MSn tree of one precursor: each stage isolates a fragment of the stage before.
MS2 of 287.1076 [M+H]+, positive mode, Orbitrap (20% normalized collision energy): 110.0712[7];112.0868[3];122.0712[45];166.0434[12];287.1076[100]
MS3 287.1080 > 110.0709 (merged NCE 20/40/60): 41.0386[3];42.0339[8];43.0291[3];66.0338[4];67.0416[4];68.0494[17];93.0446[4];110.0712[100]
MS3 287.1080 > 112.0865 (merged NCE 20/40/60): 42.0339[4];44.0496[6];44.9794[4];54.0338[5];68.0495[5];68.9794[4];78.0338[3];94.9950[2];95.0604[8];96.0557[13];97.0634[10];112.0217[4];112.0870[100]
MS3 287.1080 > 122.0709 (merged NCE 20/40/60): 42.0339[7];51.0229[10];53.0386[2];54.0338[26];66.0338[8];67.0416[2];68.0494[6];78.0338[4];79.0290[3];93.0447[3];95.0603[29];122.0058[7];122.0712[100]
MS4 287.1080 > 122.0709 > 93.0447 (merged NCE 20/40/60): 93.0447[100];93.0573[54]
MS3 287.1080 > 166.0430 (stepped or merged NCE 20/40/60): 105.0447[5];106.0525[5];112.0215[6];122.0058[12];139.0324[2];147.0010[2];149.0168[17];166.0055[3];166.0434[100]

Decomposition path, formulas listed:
C13H15N6S+ -(C8H7N3S)-> C5H8N3+
C13H15N6S+ -(C8H5N3S)-> C5H10N3+
C13H15N6S+ -(C7H7N3S)-> C6H8N3+ -(CH3N)-> C5H5N2+
C13H15N6S+ -(C6H7N3)-> C7H8N3S+
What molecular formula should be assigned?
C13H14N6S
Structure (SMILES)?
c1nc(N2Cc3c(N)nn(C)c3C2)c2c(C)csc2n1
